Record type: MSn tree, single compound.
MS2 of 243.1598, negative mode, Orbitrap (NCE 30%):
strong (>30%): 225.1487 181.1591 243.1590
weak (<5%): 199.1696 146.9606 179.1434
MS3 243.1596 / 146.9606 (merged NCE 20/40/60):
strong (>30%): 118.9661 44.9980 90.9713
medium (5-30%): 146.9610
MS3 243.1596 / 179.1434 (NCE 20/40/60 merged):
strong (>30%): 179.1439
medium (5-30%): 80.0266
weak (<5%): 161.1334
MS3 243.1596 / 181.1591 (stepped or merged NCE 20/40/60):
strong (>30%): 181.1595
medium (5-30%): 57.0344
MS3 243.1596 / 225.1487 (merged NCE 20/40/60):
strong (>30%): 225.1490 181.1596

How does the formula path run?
C13H23O4-, minus CH4O3 gives C12H19O-
C13H23O4-, minus CH2O3 gives C12H21O-
C13H23O4-, minus H2O gives C13H21O3-
Which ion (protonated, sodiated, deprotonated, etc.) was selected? [M-H]-. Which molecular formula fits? C13H24O4. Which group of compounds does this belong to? Lipids and lipid-like molecules > Fatty Acyls > Fatty acids and conjugates. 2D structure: O=C(O)CCCCCCCCCCCC(=O)O. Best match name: Tridecanedioic acid. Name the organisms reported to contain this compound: Arabidopsis thaliana.
